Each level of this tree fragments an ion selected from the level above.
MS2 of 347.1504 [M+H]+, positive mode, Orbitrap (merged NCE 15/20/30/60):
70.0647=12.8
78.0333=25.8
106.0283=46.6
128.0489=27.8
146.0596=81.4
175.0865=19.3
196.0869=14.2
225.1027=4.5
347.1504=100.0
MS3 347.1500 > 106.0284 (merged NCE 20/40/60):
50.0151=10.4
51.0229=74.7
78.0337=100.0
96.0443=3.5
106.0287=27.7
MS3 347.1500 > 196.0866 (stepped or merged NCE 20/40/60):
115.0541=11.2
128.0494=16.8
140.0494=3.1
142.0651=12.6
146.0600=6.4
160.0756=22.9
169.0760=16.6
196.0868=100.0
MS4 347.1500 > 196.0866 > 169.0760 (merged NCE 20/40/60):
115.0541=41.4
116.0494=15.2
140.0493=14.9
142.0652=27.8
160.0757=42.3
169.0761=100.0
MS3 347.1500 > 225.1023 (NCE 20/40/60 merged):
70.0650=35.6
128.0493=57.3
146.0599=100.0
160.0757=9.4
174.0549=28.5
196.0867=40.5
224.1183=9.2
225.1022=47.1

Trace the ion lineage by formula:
C20H19N4O2+ -(C14H15N3O)-> C6H4NO+
C20H19N4O2+ -(C8H9NO2)-> C12H10N3+ -(CHN)-> C11H9N2+
C20H19N4O2+ -(C6H6N2O)-> C14H13N2O+
Molecular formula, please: C20H18N4O2
Structure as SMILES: C1(NC(=O)c2ccc3ccccc3n2)CCN(C(=O)c2ccncc2)C1
